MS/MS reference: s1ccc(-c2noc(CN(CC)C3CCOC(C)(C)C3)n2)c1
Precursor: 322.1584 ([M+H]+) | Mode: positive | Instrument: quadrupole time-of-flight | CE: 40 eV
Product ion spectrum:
- abundant [30-100%]: 85.065 / 114.092
- less abundant [5-30%]: 83.086 / 86.097 / 113.096 / 170.154
- low abundance [0-5%]: 84.081 / 126.128 / 163.033
CCS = 180.8
